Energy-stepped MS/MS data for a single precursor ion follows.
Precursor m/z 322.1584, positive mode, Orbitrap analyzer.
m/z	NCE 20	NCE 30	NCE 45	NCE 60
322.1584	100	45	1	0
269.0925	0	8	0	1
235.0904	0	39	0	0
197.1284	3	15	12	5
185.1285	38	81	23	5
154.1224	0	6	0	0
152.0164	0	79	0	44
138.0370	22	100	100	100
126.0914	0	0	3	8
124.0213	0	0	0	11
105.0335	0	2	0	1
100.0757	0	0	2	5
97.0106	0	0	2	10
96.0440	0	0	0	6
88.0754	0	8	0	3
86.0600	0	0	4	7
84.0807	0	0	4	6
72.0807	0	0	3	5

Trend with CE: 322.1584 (C16H24N3O2S+) dominant early, 138.0370 (C7H8NS+) dominant late.
adduct: [M+H]+
fragments: 235.0904 C12H15N2OS+; 197.1284 C10H17N2O2+; 185.1285 C9H17N2O2+; 152.0164 C7H6NOS+; 138.0370 C7H8NS+; 124.0213 C6H6NS+
formula: C16H23N3O2S
smiles: O=C(C1CN(Cc2nc3c(s2)CCC3)CCO1)N1CCCC1
